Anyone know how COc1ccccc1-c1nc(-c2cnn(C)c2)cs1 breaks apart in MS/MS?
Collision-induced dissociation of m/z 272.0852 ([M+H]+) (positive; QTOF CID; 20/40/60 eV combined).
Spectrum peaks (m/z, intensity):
strong (>30%): 272.086
medium (5-30%): 138.025 257.062 139.033 95.061 110.006 111.014 106.053 105.045
weak (<5%): 137.016 81.987 123.001 67.042 112.021
CCS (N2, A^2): 157.6
